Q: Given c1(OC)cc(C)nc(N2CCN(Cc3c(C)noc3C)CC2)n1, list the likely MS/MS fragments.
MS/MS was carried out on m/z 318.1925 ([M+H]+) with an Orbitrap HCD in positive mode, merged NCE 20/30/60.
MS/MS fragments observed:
abundant [>30%]	68.0494 [C4H6N+]; 110.0600 [C6H8NO+]; 209.1400 [C10H17N4O+]
less abundant [5-30%]	43.0179; 166.0976 [C8H12N3O+]; 207.1244 [C10H15N4O+]; 318.1929 [C16H24N5O2+]
low abundance [<5%]	42.0338 [C2H4N+]; 140.0819 [C6H10N3O+]
